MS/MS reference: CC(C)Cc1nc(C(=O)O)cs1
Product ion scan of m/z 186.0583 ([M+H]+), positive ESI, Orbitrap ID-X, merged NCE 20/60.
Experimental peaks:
BIG PEAKS [over 30%] | 186.058 [C8H12NO2S+], 56.979
MID-SIZE PEAKS [5 to 30%] | 99.026, 65.038
SMALL PEAKS [up to 5%] | 84.974, 83.990 [C3H2NS+], 82.065, 55.054 [C4H7+], 57.070 [C4H9+]
